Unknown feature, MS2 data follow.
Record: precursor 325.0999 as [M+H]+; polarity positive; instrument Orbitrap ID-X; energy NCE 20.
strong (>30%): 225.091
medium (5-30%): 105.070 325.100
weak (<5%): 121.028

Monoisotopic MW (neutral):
324.0932
Peak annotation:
225.091 C15H13O2+; 105.070 C8H9+
Give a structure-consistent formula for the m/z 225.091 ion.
C15H13O2+
Identify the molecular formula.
C18H16N2O2S
Hydrogen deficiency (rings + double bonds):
12
Substructure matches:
amide; benzene ring; thiazole
Structural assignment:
c1cc(OCCc2ccccc2)ccc1C(=O)Nc1nccs1
Identity:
4-(2-phenylethoxy)-N-(1,3-thiazol-2-yl)benzamide
